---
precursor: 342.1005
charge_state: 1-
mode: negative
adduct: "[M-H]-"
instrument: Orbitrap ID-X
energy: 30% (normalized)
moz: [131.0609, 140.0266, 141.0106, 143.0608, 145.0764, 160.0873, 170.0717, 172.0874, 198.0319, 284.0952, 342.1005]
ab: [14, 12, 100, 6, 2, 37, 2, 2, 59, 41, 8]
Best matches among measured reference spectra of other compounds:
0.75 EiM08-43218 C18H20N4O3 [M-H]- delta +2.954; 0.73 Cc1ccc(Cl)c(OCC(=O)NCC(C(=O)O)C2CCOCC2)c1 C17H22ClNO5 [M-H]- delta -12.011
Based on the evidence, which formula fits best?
C18H18ClN3O2
Inferred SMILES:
Cc1cc(Cl)ccc1OCC(=O)NCCc1nc2ccccc2[nH]1
Molecule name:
N-[2-(1H-benzimidazol-2-yl)ethyl]-2-(4-chloro-2-methylphenoxy)acetamide
